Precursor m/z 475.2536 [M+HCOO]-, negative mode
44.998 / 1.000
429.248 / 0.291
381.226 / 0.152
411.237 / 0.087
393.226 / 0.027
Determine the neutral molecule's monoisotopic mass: 430.2567
Possible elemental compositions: C22H37F2N2O2P (-1.6 ppm), C26H38O3S (+2.9 ppm), C22H38O8 (-3.0 ppm), C14H30F4N10O (+3.2 ppm), C23H42O3S2 (-5.0 ppm); 37 CHNOPSFCl formulas within 5 ppm
Give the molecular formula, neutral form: C22H38O8
Proposed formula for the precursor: C23H39O10-
Fragmentation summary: 429.248 C22H37O8-; 411.237 C22H35O7-; 381.226 C21H33O6-; 44.998 CHO2-
Chemical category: Organooxygen compounds / Carbohydrates and carbohydrate conjugates
Enter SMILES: COC1OC(OC)C(O)(CCC2(C)C(C)CCC3(C)C2CC(O)C(O)C32CO2)C1O
Instrument: Orbitrap ID-X
CE: 30% (normalized)
